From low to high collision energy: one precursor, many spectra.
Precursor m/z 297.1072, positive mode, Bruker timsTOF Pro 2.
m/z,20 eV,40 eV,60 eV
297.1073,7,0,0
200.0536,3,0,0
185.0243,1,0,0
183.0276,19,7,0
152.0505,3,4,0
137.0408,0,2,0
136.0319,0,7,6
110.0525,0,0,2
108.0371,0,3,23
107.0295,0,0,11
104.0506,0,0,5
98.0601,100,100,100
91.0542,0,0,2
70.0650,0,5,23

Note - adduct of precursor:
[M+H]+
Formula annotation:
C14H17FN2O2S
Molecule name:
4-fluoro-N-(1-methyl-5-oxopyrrolidin-3-yl)-3-[(methylsulfanyl)methyl]benzamide
Compound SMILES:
CSCc1cc(C(=O)NC2CC(=O)N(C)C2)ccc1F
